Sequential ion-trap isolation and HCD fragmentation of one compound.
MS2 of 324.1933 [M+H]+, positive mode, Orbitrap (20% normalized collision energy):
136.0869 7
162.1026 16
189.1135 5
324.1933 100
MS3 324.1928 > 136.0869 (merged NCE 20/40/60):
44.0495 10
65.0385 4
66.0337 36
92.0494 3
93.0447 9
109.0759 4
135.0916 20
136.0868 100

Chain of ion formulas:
C17H22N7+ -(C10H12N4)-> C7H10N3+
Which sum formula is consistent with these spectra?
C17H21N7
SMILES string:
Cc1cc(N2CCN(c3ncncc3C)CC2)n2nc(C)cc2n1
